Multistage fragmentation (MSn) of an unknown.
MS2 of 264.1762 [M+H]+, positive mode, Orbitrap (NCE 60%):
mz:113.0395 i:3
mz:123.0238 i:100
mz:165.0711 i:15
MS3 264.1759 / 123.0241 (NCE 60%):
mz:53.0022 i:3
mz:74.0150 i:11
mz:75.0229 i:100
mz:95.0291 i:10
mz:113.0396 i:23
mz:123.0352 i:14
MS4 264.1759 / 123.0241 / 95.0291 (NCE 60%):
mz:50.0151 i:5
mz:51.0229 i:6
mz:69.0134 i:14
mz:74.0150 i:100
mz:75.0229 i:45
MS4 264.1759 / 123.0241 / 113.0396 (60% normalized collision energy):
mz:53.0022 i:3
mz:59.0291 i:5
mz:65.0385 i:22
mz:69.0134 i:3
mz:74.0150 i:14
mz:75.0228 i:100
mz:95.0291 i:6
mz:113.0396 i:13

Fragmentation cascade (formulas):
C16H23FNO+, minus C9H19N gives C7H4FO+, minus CO gives C6H4F+
1. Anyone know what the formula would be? C16H22FNO
2. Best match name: Melperone
3. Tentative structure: CC1CCN(CCCC(=O)c2ccc(F)cc2)CC1
